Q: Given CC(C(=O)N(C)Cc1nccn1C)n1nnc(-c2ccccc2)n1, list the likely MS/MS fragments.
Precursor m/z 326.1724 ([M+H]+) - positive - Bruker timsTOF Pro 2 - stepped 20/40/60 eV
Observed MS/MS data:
mz,intensity
95.0609,999
105.0351,22
164.1185,48
177.1140,20
216.1137,85
257.1402,22
298.1672,60
